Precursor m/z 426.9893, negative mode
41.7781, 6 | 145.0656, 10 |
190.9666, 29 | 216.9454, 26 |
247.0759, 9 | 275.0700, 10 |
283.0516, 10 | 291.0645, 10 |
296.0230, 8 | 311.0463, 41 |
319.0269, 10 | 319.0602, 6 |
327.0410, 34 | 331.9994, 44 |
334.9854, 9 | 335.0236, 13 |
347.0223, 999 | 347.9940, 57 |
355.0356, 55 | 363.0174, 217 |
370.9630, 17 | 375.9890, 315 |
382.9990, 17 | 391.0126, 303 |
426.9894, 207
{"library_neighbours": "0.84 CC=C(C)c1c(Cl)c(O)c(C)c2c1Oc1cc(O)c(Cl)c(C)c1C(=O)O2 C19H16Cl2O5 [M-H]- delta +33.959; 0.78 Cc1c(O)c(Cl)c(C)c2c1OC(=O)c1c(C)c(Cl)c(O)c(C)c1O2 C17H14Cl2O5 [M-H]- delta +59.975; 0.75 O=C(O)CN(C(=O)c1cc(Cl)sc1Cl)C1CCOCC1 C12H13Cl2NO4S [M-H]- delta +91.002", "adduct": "[M-H]-", "formula": "C19H15Cl3O5", "fragments": "391.0126 C19H13Cl2O5-; 375.9890 C18H10Cl2O5-; 347.0223 C18H13Cl2O3-", "rdbe": "11", "class": "Phenylpropanoids and polyketides > Depsides and depsidones", "np_class": "Polyketides; Aromatic polyketides; Depsidones", "groups": "lactone; phenol; benzene ring; aryl chloride", "smiles": "Oc1c(Cl)c(C)c2c(c1Cl)Oc1c(c(C)c(O)c(Cl)c1C(C)=CC)OC2=O", "name": "Ustin", "main_genus": "Aspergillus", "instrument": "Orbitrap ID-X", "collision_energy": "NCE 30"}
